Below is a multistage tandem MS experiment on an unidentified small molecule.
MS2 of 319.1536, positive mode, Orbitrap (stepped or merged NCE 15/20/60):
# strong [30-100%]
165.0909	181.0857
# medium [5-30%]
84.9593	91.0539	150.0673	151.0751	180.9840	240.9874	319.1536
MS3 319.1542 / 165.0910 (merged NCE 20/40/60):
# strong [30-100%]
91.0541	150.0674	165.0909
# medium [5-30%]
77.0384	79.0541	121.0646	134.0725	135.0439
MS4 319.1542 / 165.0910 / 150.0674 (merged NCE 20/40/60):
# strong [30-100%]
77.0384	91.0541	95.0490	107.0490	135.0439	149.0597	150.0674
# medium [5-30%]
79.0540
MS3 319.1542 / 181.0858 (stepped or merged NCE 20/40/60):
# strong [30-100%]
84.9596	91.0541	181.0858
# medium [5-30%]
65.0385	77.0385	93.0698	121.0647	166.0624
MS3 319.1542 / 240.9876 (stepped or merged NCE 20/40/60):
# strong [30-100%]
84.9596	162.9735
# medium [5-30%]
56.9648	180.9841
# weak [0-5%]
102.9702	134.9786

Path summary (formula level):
C18H23O5+, minus C8H10O3 gives C10H13O2+, minus CH3 gives C9H10O2+
C18H23O5+, minus C8H10O2 gives C10H13O3+
Q: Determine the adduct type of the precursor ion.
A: [M+H]+
Q: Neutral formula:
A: C18H22O5
Q: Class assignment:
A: Phenylpropanoids and polyketides / Stilbenes
Q: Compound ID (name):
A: Chrysotoxine
Q: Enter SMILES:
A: COc1ccc(CCc2cc(OC)c(O)c(OC)c2)cc1OC
Q: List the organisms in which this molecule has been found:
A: Dendrobium nobile, Dendrobium chryseum, Dendrobium chrysanthum and 1 more
